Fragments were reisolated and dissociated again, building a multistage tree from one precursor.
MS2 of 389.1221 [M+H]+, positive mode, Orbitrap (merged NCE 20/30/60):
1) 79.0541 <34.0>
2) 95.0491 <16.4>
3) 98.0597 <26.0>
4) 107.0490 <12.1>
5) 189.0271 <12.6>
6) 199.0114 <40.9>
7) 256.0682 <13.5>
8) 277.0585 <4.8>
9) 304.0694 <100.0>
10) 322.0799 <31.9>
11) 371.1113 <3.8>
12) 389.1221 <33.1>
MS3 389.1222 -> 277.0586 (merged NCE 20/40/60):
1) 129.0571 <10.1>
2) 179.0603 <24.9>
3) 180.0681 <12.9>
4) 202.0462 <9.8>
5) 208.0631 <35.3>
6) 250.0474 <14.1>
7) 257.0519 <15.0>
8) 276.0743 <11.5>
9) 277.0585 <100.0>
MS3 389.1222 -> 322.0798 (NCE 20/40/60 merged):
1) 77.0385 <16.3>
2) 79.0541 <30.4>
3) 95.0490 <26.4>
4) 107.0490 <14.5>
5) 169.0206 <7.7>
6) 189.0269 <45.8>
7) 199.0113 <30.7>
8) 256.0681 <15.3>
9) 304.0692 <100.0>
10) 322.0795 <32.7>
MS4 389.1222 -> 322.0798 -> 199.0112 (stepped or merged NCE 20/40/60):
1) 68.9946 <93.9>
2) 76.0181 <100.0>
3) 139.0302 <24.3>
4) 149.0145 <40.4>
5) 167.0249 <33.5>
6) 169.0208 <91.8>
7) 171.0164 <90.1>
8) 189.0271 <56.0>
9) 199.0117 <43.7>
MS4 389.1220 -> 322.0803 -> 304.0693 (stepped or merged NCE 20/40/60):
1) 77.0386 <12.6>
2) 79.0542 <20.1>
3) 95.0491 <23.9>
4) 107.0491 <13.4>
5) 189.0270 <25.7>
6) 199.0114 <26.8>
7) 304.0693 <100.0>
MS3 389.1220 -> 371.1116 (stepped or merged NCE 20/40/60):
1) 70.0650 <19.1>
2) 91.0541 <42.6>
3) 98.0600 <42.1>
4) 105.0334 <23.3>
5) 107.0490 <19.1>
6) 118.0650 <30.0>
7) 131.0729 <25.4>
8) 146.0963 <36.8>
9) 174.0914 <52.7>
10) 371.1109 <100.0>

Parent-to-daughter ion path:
C19H16F3N4O2+ -(C5H8N2O)-> C14H8F3N2O+
C19H16F3N4O2+ -(C4H5N)-> C15H11F3N3O2+ -(C7H9NO)-> C8H2F3N2O+
C19H16F3N4O2+ -(C4H5N)-> C15H11F3N3O2+ -(H2O)-> C15H9F3N3O+
C19H16F3N4O2+ -(H2O)-> C19H14F3N4O+
- Which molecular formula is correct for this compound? C19H15F3N4O2
- Compound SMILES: N#Cc1cc(C(=O)Nc2cccc(CN3CCCC3=O)c2)cnc1C(F)(F)F
